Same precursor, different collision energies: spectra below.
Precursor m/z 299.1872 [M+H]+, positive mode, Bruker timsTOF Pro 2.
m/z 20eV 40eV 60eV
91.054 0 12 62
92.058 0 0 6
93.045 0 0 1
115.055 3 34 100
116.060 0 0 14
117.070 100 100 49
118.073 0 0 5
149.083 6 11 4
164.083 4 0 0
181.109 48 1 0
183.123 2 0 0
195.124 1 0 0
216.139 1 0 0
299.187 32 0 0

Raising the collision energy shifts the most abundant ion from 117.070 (C9H9+) to 115.055 (C9H7+).
fragments: 181.109 C8H13N4O+; 149.083 C7H9N4+; 117.070 C9H9+; 115.055 C9H7+; 91.054 C7H7+
formula: C17H22N4O
smiles: COC1CC(c2nc(C)n[nH]2)N(CC=Cc2ccccc2)C1
